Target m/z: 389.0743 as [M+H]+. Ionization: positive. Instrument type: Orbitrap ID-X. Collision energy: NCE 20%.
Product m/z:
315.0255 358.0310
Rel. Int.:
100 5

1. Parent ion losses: CH5N (methylamine) to 358.0310
2. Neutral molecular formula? C17H16N4O3S2
3. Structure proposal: CNC(=O)NC(=O)CSc1ncnc2scc(-c3cccc(OC)c3)c12
